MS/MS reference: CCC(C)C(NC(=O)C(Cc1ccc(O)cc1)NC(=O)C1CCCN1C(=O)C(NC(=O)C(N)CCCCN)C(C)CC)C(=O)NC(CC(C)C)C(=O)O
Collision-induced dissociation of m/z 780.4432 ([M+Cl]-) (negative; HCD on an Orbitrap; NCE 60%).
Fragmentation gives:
113.0716(0.62) C5H9N2O-
119.0498(0.50) C8H7O-
129.1029(0.04) C6H13N2O-
130.0869(1.00) C6H12NO2-
153.0664(0.10)
157.0526(0.05)
162.0554(0.04)
168.0898(0.09)
169.0979(0.06) C8H13N2O2-
170.0930(0.09)
183.1497(0.04) C10H19N2O-
199.1807(0.22) C11H23N2O-
212.1759(0.06) C11H22N3O-
222.1606(0.05) C12H20N3O-
225.1598(0.08)
240.1709(0.18)
243.1705(0.05) C12H23N2O3-
256.2015(0.10)
257.1977(0.03) C12H25N4O2-
353.2547(0.09)
